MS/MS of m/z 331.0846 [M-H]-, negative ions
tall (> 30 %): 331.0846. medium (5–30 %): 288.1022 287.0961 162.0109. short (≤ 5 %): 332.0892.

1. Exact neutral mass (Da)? 332.0928
2. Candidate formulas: C17H17ClN2O3 (-2.7 ppm), C12H19F3O5S (+4.1 ppm), C10H16N6O5S (+4.8 ppm), C12H13N8O2P (+5.9 ppm), C11H23ClFN2O2PS (+8.5 ppm); 78 CHNOPSFCl formulas within 10 ppm
3. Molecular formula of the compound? C17H17ClN2O3
4. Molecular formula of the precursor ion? C17H16ClN2O3-
5. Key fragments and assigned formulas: 287.0961 C16H16ClN2O-, 162.0109 C9H5ClN-
6. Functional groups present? carboxylic acid, amide, benzene ring, pyridine, piperidine, aryl chloride
7. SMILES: CC1CC(C(=O)O)CN(C(=O)c2ccc(Cl)c3cccnc23)C1
8. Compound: 1-(5-chloroquinoline-8-carbonyl)-5-methylpiperidine-3-carboxylic acid
9. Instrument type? Bruker timsTOF Pro 2
10. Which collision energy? 20 eV
11. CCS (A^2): 188.0
